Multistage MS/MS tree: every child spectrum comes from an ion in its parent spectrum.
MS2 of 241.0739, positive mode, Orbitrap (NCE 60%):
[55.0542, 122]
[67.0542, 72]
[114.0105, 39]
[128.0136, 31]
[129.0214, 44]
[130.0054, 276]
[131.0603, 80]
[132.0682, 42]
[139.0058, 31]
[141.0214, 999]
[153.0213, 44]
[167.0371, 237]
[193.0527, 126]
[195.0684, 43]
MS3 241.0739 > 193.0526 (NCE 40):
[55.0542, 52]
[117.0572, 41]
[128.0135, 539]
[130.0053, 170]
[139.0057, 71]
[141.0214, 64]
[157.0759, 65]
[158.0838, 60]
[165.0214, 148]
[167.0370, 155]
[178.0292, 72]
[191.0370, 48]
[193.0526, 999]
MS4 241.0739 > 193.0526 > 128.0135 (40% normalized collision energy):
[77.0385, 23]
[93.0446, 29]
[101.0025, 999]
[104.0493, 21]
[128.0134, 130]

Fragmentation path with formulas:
C11H14ClN2O2+ -(CH4O2)-> C10H10ClN2+ -(C5H5)-> C5H5ClN2+
- Which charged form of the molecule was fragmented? [M+H]+
- Best-fit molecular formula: C11H13ClN2O2
- Predicted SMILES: O=C(O)C1CCN(c2ccc(Cl)cn2)CC1
